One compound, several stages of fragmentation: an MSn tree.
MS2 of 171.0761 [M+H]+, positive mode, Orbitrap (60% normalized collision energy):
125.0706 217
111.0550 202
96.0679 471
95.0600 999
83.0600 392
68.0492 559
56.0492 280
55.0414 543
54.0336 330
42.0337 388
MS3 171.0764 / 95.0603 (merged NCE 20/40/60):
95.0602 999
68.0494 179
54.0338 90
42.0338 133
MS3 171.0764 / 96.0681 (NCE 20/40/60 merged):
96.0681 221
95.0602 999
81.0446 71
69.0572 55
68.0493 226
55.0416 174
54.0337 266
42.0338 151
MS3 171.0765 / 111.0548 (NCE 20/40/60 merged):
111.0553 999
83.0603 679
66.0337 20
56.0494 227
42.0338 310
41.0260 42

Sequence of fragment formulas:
C7H11N2O3+, minus C2H4O3 gives C5H7N2+
C7H11N2O3+, minus C2H3O3 gives C5H8N2+
C7H11N2O3+, minus C2H4O2 gives C5H7N2O+
Q: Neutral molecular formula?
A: C7H10N2O3
Q: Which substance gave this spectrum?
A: 2-hydroxy-3-(1-methyl-1H-pyrazol-4-yl)propanoic acid
Q: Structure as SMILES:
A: Cn1cc(CC(O)C(=O)O)cn1
